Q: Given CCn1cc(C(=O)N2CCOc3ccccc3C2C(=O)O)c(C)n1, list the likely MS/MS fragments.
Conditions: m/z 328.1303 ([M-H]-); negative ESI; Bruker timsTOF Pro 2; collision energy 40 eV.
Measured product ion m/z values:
109.0772 999;
178.0962 880;
178.1022 251
